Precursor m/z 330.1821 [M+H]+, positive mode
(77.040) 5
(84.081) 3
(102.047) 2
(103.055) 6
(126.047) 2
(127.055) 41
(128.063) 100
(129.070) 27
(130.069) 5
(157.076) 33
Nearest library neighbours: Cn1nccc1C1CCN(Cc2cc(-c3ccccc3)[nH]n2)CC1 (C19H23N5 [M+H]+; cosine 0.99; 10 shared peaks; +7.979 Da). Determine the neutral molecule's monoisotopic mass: 329.1739. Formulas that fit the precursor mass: C18H23N3O3 (+2.7 ppm), C18H23F4N (-5.6 ppm), C23H23NO (-9.5 ppm); 35 CHNOPSFCl formulas within 10 ppm. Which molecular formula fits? C18H23N3O3. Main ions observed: 157.076 C10H9N2+; 84.081 C5H10N+; 77.040 C6H5+. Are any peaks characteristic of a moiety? 77.040 = phenyl. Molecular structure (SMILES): CC1(C)CN(Cc2cc(-c3ccccc3)n[nH]2)CC(CC(=O)O)O1. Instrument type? Bruker timsTOF Pro 2. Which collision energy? 60 eV. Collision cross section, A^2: 185.4.
